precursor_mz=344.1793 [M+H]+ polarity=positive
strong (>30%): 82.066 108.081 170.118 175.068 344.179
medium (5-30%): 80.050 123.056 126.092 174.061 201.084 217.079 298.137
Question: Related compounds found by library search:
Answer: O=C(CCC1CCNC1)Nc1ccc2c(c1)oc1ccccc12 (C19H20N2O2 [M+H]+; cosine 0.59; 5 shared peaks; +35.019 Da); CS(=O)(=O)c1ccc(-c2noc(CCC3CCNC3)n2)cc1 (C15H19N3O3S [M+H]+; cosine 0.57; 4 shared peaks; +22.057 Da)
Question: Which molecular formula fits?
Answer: C16H23F2N3O3
Question: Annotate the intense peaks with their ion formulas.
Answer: 298.137 C14H18F2N3O2+; 217.079 C9H11F2N2O2+; 201.084 C9H11F2N2O+; 175.068 C7H9F2N2O+; 174.061 C7H8F2N2O+; 170.118 C9H16NO2+; 126.092 C7H12NO+; 82.066 C5H8N+
Question: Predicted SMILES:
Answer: CCON1CCC(CC(=O)Nc2cccc(OCC(F)F)n2)CC1
Question: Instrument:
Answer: Bruker timsTOF Pro 2
Question: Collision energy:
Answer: stepped 20/40/60 eV
Question: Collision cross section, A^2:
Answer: 181.7
